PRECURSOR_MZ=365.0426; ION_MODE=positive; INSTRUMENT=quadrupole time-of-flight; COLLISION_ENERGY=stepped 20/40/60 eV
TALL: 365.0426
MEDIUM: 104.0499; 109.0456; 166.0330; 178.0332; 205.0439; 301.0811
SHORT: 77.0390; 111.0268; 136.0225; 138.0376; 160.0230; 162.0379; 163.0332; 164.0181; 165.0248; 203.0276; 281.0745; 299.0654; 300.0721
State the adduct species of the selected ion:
[M+H]+
Neutral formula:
C16H13FN2O3S2
Candidate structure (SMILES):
O=c1[nH]c(Cc2ccccc2F)nc2sc3c(c12)CCS(=O)(=O)C3
